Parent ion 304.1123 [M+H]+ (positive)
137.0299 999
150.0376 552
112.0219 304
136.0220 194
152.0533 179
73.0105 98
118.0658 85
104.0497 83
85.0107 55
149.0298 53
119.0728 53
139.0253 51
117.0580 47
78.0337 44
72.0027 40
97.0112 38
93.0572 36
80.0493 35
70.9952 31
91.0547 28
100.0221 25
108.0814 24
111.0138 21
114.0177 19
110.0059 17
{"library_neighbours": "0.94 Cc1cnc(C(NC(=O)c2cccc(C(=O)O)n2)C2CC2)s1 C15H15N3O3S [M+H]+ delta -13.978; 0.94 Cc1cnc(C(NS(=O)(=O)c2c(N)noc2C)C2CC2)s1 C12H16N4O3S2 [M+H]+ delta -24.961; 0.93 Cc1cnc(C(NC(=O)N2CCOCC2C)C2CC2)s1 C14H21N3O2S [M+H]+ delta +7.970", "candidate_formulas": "C15H17N3O2S (+2.9 ppm), C10H18ClN7S (+5.7 ppm), C9H17ClF3N5O (-7.7 ppm), C17H18ClNO2 (+8.0 ppm), C12H18F5NS (-9.9 ppm); 44 CHNOPSFCl formulas within 10 ppm", "formula": "C15H17N3O2S", "fragments": "152.0533 C8H10NS+; 150.0376 C8H8NS+; 137.0299 C7H7NS+; 136.0220 C7H6NS+; 112.0219 C5H6NS+", "smiles": "c1nc(C(NC(=O)c2cc(C3CC3)on2)C2CC2)sc1C", "instrument": "Bruker timsTOF Pro 2", "collision_energy": "60 eV", "ccs": "173.3"}
